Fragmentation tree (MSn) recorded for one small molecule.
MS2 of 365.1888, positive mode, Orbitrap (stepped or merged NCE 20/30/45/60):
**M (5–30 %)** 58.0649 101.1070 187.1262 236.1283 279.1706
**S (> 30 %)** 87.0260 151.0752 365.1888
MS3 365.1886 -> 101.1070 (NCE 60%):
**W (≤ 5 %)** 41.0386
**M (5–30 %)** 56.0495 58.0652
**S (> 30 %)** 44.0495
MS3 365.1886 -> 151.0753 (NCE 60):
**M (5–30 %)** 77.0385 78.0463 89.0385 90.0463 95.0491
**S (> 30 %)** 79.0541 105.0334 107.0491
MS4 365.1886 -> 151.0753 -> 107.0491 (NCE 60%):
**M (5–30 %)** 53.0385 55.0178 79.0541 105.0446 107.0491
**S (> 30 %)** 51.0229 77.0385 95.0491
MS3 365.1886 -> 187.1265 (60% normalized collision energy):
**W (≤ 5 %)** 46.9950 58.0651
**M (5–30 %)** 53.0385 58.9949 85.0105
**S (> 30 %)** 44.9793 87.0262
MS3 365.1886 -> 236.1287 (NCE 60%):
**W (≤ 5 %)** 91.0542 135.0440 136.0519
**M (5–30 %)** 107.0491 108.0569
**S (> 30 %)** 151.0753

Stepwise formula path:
C19H29N2O3S+ -(C14H16O3S)-> C5H13N2+
C19H29N2O3S+ -(C10H18N2OS)-> C9H11O2+ -(C2H4O)-> C7H7O+
C19H29N2O3S+ -(C10H10O3)-> C9H19N2S+
C19H29N2O3S+ -(C6H11NS)-> C13H18NO3+
1. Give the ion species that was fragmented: [M+H]+
2. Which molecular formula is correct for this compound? C19H28N2O3S
3. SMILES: COc1ccc(CC(=O)N2CCCN(C3CCSC3)CC2)cc1OC
